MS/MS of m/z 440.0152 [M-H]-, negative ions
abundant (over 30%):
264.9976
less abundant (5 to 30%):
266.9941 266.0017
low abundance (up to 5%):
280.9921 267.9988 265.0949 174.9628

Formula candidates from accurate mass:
C15H17Cl2NO10 (-1.1 ppm), C17H16ClN3O5S2 (+1.1 ppm), C14H7F3N7O5P (+6.0 ppm), C11H13F5N3O6PS (+9.5 ppm); 323 CHNOPSFCl formulas within 10 ppm
Neutral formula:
C17H16ClN3O5S2
Major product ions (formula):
174.9628 C6H4ClO2S-
Deduced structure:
c1cc(S(=O)(=O)Nc2onc(C)c2C)ccc1NS(=O)(=O)c1ccc(Cl)cc1
Which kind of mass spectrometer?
Bruker timsTOF Pro 2
CE:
40 eV
Collision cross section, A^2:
192.4
